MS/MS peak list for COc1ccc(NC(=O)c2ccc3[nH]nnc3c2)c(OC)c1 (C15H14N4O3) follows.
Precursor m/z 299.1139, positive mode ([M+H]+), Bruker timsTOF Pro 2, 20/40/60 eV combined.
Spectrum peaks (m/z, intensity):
strong (>30%): 90.034 118.029 146.035
weak (<5%): 63.023 299.113
